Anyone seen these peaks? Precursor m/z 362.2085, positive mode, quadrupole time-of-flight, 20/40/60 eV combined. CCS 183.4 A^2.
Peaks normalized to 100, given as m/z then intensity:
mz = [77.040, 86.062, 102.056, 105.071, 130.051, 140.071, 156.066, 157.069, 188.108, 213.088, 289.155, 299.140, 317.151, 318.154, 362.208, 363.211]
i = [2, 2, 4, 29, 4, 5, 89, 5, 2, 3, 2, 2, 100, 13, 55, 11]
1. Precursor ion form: [M+H]+
2. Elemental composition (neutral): C19H27N3O4
3. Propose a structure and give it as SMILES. Cc1ccc(CN2CC(C(=O)N(CCN(C)C)CC(=O)O)CC2=O)cc1
